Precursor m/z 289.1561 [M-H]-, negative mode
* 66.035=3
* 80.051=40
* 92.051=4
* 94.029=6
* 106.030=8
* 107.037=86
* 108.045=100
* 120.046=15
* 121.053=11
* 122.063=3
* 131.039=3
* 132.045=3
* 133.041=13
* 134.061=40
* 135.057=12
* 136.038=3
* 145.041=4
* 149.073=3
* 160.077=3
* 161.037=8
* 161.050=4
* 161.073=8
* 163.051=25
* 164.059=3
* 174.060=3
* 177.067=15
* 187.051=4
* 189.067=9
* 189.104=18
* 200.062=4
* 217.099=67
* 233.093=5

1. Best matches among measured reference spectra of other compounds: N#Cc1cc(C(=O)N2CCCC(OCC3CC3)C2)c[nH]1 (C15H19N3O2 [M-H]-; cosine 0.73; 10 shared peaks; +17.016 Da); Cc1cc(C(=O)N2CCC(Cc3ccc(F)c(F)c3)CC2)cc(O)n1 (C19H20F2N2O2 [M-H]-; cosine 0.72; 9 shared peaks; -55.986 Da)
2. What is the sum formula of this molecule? C16H22N2O3
3. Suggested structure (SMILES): Cc1cc(C(=O)N2CCCC(OCC3CC3)C2)cc(O)n1
4. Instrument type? Bruker timsTOF Pro 2
5. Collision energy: 60 eV
6. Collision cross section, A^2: 172.0
